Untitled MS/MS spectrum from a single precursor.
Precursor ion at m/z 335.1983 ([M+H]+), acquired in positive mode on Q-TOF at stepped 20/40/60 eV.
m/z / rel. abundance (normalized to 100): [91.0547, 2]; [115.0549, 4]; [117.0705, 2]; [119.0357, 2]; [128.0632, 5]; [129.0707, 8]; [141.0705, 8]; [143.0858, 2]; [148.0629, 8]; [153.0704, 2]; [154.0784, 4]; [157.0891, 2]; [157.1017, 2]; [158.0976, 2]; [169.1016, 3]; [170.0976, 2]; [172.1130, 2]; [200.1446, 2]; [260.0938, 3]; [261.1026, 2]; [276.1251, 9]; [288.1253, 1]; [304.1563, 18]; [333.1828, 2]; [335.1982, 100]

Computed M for [M+H]+: 335.1983 - 1.0073 = 334.1910
30 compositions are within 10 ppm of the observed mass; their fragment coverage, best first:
C19H22N6 +1.3 ppm, 96%
C18H26N2O4 +5.3 ppm, 90%
C16H23FN6O -2.1 ppm, 84%
C19H27FN2S +9.4 ppm, 74%
C8H25ClF2N10 -3.0 ppm, 64%
C19H22N6 explains the most fragment signal, so it is taken as the formula (+1.3 ppm, 12 rings plus double bonds).
Fragments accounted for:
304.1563 C18H18N5+, loss of methylamine (CH5N)
276.1251 C16H14N5+, loss of C3H9N
148.0629 C6H6N5+, loss of C13H17N
141.0705 C11H9+, loss of C8H14N6
129.0707 C10H9+, loss of C9H14N6
Substructures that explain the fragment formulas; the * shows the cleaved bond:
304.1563 *CCC1(CC*)CN(c2ncnc3[nH]ncc23)Cc2ccccc21
The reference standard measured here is 1'-methyl-2-{1H-pyrazolo[3,4-d]pyrimidin-4-yl}-2,3-dihydro-1H-spiro[isoquinoline-4,4'-piperidine], C19H22N6, CN1CCC2(CC1)CN(c1ncnc3[nH]ncc13)Cc1ccccc12.
